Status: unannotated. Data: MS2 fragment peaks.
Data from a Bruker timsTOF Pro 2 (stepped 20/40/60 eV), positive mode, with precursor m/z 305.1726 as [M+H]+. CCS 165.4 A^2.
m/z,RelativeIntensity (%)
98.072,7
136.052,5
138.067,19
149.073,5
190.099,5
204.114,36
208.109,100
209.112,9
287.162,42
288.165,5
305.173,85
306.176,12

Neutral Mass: 304.1648
Fragments: 287.162 C14H19N6O+; 208.109 C10H14N3O2+; 204.114 C11H14N3O+; 138.067 C6H8N3O+; 98.072 C4H8N3+
Neutral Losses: H2O (water) to 287.162
Formula: C14H20N6O2
Rdbe: 8
Smiles: n1(C)cnnc1CC1(O)CCCN(c2cc(OC)ncn2)C1
Name: 1-(6-methoxypyrimidin-4-yl)-3-[(4-methyl-4H-1,2,4-triazol-3-yl)methyl]piperidin-3-ol
